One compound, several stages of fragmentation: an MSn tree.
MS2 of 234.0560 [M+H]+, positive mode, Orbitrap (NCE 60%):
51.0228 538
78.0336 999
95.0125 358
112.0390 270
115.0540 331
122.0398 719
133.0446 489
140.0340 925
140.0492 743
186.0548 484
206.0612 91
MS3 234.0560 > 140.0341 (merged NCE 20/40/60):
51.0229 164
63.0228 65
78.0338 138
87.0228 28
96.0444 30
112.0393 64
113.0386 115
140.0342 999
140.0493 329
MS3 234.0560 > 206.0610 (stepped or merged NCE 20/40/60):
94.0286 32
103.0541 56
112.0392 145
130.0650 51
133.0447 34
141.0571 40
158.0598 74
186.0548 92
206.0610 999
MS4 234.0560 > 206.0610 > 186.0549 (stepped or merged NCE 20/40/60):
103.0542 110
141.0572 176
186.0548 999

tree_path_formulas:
C12H9FNO3+ -(C6H3F)-> C6H6NO3+
C12H9FNO3+ -(CO)-> C11H9FNO2+ -(FH)-> C11H8NO2+
1. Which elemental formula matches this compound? C12H8FNO3
2. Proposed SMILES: O=C(O)c1ccc(=O)n(-c2ccccc2F)c1
